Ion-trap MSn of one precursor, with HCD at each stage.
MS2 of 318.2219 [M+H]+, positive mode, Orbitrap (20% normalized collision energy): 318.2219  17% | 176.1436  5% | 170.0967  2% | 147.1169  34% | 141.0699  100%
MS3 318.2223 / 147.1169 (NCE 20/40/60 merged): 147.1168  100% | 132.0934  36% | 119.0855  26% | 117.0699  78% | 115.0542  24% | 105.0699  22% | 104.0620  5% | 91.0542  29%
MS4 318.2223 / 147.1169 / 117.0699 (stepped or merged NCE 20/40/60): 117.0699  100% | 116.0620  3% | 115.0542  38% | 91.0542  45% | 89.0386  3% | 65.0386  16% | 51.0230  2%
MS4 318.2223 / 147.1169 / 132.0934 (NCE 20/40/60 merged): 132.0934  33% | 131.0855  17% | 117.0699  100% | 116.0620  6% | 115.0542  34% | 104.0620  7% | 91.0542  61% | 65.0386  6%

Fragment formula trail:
C23H28N+, minus C12H13N gives C11H15+, minus C2H6 gives C9H9+
C23H28N+, minus C12H13N gives C11H15+, minus CH3 gives C10H12+
Empirical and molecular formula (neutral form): C23H27N. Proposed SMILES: CN(Cc1ccc(C(C)(C)C)cc1)Cc1cccc2ccccc12. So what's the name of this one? butenafine.
